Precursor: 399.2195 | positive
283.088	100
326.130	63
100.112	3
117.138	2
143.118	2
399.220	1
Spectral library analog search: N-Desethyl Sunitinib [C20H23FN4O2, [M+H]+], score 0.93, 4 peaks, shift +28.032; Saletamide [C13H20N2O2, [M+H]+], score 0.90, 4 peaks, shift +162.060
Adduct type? [M+H]+
Formula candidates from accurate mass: C22H27FN4O2 (+1.1 ppm), C15H35N4O4PS (+1.4 ppm), C19H28F2N4O3 (-1.8 ppm); 36 CHNOPSFCl formulas within 5 ppm
Which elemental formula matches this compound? C22H27FN4O2
Annotated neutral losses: C4H11N (diethylamine) to 326.130
Which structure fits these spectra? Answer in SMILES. CCN(CC)CCNC(=O)c1c(C)[nH]c(C=C2C(=O)Nc3ccc(F)cc32)c1C
Compound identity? Sunitinib
Instrument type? Orbitrap ID-X
Collision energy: 30% (normalized)
